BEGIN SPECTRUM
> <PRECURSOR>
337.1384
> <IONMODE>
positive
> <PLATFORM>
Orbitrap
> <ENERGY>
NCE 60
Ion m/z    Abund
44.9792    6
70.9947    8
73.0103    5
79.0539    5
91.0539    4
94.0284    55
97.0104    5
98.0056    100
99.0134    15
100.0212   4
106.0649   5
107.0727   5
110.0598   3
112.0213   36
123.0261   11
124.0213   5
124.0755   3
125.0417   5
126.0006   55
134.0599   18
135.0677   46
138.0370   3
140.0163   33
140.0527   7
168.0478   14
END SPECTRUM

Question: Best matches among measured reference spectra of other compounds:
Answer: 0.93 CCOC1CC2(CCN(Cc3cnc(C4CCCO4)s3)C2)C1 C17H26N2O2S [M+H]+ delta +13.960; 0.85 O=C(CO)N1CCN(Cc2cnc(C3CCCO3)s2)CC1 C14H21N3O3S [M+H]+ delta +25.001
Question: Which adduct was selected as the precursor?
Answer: [M+H]+
Question: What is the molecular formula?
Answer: C17H21FN2O2S
Question: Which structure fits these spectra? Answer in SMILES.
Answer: CC(O)(CNCc1cnc(C2CCCO2)s1)c1ccc(F)cc1
